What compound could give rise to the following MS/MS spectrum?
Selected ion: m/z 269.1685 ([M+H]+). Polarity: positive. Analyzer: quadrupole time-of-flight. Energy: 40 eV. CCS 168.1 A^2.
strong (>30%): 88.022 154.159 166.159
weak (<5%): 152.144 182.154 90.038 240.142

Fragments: 182.154 C11H20NO+, 166.159 C11H20N+, 154.159 C10H20N+, 152.144 C10H18N+, 88.022 C3H6NS+
Formula: C14H24N2OS
Rdbe: 4
Smiles: O=C(C1CSCN1)N1CCC2(CCCCC2)CC1
